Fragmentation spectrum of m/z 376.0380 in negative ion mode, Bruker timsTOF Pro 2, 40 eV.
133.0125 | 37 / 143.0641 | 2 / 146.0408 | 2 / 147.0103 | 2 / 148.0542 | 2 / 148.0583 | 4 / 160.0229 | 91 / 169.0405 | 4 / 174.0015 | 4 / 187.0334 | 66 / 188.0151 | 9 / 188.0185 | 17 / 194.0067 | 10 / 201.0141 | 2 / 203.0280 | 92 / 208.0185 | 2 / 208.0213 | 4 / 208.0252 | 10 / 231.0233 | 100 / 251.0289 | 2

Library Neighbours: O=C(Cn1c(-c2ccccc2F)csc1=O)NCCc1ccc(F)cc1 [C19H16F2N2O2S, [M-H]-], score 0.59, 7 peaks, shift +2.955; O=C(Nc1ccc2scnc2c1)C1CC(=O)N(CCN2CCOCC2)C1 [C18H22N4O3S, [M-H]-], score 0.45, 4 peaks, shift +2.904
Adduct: [M-H]-
Neutral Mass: 377.0457
Candidate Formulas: C14H11F4N3O3S (-1.2 ppm), C11H19Cl2FN3O4P (-5.7 ppm), C10H10F6N5O2P (-6.2 ppm), C8H9F5N7O3P (+7.5 ppm), C15H18F2NO2PS2 (-8.5 ppm); 166 CHNOPSFCl formulas within 10 ppm
Formula: C14H11F4N3O3S
Rdbe: 9
Groups: amide, imide, urea, benzene ring, thiazole, trifluoromethyl, aryl fluoride
Name: 1-{2-[4-(2-fluorophenyl)-2-oxo-2,3-dihydro-1,3-thiazol-3-yl]acetyl}-3-(2,2,2-trifluoroethyl)urea
Smiles: O=C(Cn1c(-c2ccccc2F)csc1=O)NC(=O)NCC(F)(F)F
